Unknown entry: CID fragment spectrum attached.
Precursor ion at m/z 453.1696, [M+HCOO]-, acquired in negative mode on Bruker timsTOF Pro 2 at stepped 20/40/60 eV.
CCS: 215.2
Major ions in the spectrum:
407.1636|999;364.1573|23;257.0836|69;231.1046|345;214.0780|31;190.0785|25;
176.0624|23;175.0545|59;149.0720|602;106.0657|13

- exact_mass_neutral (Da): 408.1710
- Fragment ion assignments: 407.1636 C21H20FN6O2-, 231.1046 C12H12FN4-, 214.0780 C12H9FN3-, 149.0720 C8H9N2O-
- What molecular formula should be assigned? C21H21FN6O2
- Which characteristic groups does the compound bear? amide; urea; benzene ring; aryl fluoride
- SMILES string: Cc1ccc(NC(=O)NC2CCc3nnc(-c4ccc(F)cc4)n3C2)cc1C(N)=O
